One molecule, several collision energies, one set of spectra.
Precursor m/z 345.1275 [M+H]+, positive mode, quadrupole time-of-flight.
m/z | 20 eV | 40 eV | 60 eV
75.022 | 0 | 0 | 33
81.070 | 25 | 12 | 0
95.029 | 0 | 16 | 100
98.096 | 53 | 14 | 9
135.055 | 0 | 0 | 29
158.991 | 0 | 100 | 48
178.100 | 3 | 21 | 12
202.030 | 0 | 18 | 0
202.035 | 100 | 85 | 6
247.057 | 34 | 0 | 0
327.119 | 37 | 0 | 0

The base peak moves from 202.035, C8H9FNO2S+, at the lowest energy to 95.029, C6H4F+, at the highest.
1. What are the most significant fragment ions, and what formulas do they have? 327.119 C15H20FN2O3S+; 202.035 C8H9FNO2S+; 158.991 C6H4FO2S+; 98.096 C6H12N+; 95.029 C6H4F+; 81.070 C6H9+; 75.022 C6H3+
2. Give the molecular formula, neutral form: C15H21FN2O4S
3. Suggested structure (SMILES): CC(NS(=O)(=O)c1ccccc1F)C(=O)NCCC1(CO)CC1
